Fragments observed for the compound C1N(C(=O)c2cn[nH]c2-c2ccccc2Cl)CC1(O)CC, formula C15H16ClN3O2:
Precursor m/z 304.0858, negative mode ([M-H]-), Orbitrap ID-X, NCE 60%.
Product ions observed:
>30% | 41.9982	169.0410
5-30% | 65.9983	71.0501	168.0331	177.0227	196.0520	202.0181	232.0289
<5% | 166.0410	168.0571	182.0488	184.0515	217.0179
